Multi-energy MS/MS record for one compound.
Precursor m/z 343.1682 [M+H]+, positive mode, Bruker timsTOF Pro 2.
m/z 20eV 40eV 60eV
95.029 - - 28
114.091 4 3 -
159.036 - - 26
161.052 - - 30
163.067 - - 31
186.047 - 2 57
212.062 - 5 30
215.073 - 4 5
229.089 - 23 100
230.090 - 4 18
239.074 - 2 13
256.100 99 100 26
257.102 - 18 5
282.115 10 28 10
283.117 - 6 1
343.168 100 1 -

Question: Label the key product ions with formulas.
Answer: 282.115 C15H13FN5+, 256.100 C13H11FN5+, 239.074 C13H8FN4+, 95.029 C6H4F+
Question: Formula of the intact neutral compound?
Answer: C17H19FN6O
Question: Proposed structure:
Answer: OCCN1CCN(c2ncnc3c2cnn3-c2ccc(F)cc2)CC1
